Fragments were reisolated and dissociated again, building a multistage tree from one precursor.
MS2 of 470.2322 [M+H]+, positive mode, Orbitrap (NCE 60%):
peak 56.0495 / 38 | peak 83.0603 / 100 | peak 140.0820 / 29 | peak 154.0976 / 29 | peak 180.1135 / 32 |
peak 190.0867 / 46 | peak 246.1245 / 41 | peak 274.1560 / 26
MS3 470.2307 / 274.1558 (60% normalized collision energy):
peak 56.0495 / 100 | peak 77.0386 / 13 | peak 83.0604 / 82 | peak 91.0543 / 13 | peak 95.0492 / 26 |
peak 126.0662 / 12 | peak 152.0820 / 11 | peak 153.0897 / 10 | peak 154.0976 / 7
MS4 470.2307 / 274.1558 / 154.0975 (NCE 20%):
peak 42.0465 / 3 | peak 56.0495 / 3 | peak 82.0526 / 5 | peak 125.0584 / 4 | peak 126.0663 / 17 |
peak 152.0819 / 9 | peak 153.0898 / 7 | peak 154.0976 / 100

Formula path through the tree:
C25H33ClN5O2+, minus C10H13ClN2 gives C15H20N3O2+, minus C8H8O gives C7H12N3O+
Anyone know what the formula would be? C25H32ClN5O2. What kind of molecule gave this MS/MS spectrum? Diazinanes / Piperazines. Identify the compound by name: nefazodone. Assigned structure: CCc1nn(CCCN2CCN(c3cccc(Cl)c3)CC2)c(=O)n1CCOc1ccccc1.
